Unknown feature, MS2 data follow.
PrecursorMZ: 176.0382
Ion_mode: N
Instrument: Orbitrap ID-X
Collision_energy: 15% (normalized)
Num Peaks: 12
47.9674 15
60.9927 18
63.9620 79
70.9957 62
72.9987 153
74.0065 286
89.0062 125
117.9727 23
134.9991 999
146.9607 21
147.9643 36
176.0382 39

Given [M-H]-, one obtains M = 176.0382 + 1.0073 = 177.0455 Da.
Searched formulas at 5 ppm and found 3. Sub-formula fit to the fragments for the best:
C7H4FN5 +2.3 ppm, 0%
C6H11NO3S -2.8 ppm, 97%
C4H5F2N5O -4.2 ppm, 0%
The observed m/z 134.9991 matches C3H5NO3S-, which is contained in C6H11NO3S and absent from C7H4FN5.
Best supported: C6H11NO3S, mass error -2.8 ppm, RDBE 2.
Breaking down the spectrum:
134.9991 C3H5NO3S-, loss of C3H5
89.0062 C3H5OS-, loss of C3H5NO2
74.0065 C2H4NS-, loss of C4H6O3
72.9987 C2H3NS-, loss of C4H7O3
70.9957 C3H3S-, loss of C3H7NO3
Fragment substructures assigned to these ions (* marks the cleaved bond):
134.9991 *[S+]([O-])CC(N)C(=O)O
89.0062 *[S+]([O-])CC=C
70.9957 *[S+](*)CC=C
Pathway, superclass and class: Amino acids and Peptides > Small peptides
Everything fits Alliin, C6H11NO3S, SMILES C=CC[S+]([O-])CC(N)C(=O)O.
